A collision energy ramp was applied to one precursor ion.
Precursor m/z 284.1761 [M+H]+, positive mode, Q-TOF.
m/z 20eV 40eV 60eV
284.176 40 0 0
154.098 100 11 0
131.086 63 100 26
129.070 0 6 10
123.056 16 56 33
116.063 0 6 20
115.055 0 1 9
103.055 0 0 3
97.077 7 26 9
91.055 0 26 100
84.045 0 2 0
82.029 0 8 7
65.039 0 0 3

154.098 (C7H12N3O+) is most intense at low collision energy but is overtaken by 91.055 (C7H7+) at high collision energy.
fragments: 154.098 C7H12N3O+; 131.086 C10H11+; 129.070 C10H9+; 123.056 C6H7N2O+; 116.063 C9H8+; 97.077 C5H9N2+; 91.055 C7H7+
formula: C17H21N3O
smiles: Cc1c(C(=O)N(C)C2CCCc3ccccc32)cnn1C
